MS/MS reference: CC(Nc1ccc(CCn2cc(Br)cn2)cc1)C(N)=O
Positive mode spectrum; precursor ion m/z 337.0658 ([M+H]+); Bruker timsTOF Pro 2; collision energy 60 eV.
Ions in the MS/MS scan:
77.0403  12, 79.0559  5, 91.0551  15, 103.0550  14, 104.0627  23, 105.0709  11, 117.0581  11, 118.0659  18, 119.0735  11, 119.0863  7, 120.0808  7, 128.0632  7, 130.0659  26, 131.0735  27, 144.0813  9, 146.0972  100
CCS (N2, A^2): 165.7
